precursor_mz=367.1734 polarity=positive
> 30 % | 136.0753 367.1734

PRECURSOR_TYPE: [M+Na]+. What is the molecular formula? C18H24N4O3. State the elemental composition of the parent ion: C18H24N4NaO3+. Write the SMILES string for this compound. C1CC2(c3nnc(COC)o3)C1CCN2C(=O)c1cccn1CCC. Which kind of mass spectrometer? Orbitrap ID-X. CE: NCE 30%.
